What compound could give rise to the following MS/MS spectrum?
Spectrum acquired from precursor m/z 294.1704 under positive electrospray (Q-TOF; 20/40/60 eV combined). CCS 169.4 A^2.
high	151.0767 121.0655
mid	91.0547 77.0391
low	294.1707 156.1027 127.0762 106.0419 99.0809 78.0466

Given [M+H]+, one obtains M = 294.1704 - 1.0073 = 293.1631 Da.
14 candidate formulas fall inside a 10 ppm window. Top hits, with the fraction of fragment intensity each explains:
C16H23NO4 +1.4 ppm, 100%
C17H19N5 -3.1 ppm, 14%
C17H24FNS +6.1 ppm, 14%
C14H20FN5O -7.0 ppm, 37%
C16H24ClN3 -9.4 ppm, 36%
Second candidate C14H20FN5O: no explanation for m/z 151.0767. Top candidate C16H23NO4: C9H11O2+.
Note: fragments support C16H23NO4 best. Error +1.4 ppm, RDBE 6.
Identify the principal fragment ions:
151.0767 C9H11O2+, loss of C7H13NO2
127.0762 C7H11O2+, loss of C9H13NO2
121.0655 C8H9O+, loss of C8H15NO3; methoxybenzyl
91.0547 C7H7+, loss of C9H17NO4; benzyl/tropylium
78.0466 C6H6+, loss of C10H18NO4
77.0391 C6H5+, loss of C10H19NO4; phenyl
Substructure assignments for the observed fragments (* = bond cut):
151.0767 *Cc1ccc(OC)cc1OC
127.0762 *C(=O)C1CCCOC1C
Solution: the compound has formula C16H23NO4 and SMILES COc1ccc(CNC(=O)C2CCCOC2C)c(OC)c1.
